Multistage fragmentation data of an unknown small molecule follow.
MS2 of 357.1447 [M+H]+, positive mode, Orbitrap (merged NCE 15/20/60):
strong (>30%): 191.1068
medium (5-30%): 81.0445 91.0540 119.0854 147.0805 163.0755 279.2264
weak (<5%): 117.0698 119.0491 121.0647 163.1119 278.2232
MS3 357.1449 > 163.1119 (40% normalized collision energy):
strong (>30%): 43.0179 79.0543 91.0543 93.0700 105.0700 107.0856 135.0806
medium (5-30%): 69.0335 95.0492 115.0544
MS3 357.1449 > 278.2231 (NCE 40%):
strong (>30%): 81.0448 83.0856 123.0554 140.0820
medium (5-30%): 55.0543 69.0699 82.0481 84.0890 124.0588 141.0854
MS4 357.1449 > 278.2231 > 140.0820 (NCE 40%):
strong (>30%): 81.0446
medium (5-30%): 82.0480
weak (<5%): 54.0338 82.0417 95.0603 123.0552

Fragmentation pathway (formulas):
C19H21N2O5+ -(C8H6N2O4)-> C11H15O+
FORMULA: C19H20N2O5
SMILES: CCOc1cc2c(cc1CNC(=O)c1cccc(C(=O)O)n1)OC(C)C2
